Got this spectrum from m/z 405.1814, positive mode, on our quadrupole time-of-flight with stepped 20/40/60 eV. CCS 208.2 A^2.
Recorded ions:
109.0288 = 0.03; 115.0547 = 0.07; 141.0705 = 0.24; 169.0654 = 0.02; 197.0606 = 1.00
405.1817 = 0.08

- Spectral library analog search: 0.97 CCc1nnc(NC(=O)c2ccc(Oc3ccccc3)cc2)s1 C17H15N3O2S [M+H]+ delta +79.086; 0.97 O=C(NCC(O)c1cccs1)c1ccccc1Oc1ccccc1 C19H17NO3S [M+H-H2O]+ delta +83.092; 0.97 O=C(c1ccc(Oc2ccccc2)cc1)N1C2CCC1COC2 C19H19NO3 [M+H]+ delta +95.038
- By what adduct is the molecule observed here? [M+H]+
- Neutral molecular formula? C24H24N2O4
- Total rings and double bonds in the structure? 14
- What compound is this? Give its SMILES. Cc1occc1C(=O)NC1CCN(C(=O)c2ccc(Oc3ccccc3)cc2)CC1
